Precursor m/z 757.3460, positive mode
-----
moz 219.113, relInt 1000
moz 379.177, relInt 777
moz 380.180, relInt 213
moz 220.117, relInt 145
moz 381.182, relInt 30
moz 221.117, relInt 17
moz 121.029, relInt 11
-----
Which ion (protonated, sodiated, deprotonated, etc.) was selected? [2M+H]+
What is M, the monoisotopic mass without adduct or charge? 378.1692
So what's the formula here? C21H22N4O3
Can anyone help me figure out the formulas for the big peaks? 379.177 C21H23N4O3+; 219.113 C12H15N2O2+
How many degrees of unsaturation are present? 13
Structure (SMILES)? Cc1ccccc1-c1nnc(CN2CCN(C(=O)c3cccc(O)c3)CC2)o1
Name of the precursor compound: 3-(4-{[5-(2-methylphenyl)-1,3,4-oxadiazol-2-yl]methyl}piperazine-1-carbonyl)phenol
Instrument: Bruker timsTOF Pro 2
Energy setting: 40 eV
Collision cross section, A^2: 272.4
